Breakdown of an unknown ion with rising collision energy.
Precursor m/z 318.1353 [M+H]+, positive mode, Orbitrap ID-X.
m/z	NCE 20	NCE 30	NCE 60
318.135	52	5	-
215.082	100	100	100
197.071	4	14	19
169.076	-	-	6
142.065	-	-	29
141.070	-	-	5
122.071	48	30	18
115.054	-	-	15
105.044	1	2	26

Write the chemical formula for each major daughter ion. 197.071 C12H9N2O+; 122.071 C6H8N3+; 105.044 C6H5N2+
MolecularFormula: C18H15N5O
Suggested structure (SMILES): O=C(NN=Cc1cccnc1)c1[nH]nc2c1CCc1ccccc1-2
